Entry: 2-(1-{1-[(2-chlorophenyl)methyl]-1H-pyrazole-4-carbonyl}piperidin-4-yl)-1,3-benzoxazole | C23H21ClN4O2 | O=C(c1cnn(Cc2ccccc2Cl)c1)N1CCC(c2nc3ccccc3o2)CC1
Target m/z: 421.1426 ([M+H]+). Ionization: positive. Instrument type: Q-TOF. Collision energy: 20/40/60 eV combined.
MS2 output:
strong (>30%): 125.016 [C7H6Cl+] 219.032 [C11H8ClN2O+]
medium (5-30%): 421.143 [C23H22ClN4O2+] 229.098 [C13H13N2O2+]
